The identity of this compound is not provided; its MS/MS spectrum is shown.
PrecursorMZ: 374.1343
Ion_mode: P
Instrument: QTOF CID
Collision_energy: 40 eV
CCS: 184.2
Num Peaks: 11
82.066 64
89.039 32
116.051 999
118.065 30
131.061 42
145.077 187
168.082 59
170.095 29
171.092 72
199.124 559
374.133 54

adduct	[M+H]+
formula	C19H20FN3O2S
smiles	N#Cc1ccccc1CN1CCC(NS(=O)(=O)c2ccc(F)cc2)CC1
name	N-{1-[(2-cyanophenyl)methyl]piperidin-4-yl}-4-fluorobenzene-1-sulfonamide
